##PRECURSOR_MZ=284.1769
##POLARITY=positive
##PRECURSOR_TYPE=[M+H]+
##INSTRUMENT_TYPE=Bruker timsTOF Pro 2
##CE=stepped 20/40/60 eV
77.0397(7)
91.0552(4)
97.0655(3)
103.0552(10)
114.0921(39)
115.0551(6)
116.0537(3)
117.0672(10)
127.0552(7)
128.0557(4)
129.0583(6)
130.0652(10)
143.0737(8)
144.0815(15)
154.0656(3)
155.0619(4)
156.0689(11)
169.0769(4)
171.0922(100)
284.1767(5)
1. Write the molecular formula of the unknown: C17H21N3O
2. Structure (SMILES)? CC(NC(=O)CCC1CC1)c1cccc(-n2cccn2)c1
